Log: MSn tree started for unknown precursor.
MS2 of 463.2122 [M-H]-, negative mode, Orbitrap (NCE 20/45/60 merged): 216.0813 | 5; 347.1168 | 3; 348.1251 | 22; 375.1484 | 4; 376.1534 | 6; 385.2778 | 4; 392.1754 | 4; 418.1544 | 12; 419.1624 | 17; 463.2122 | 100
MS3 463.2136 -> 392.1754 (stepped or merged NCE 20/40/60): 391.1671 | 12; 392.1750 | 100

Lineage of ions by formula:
C29H27N4O2- -(C3H5NO)-> C26H22N3O-
FORMULA	C29H28N4O2
SMILES	CCNC(=O)C#Cc1ccc2c(C(=Nc3ccc(CN(C)C)cc3)c3ccccc3)c(O)[nH]c2c1
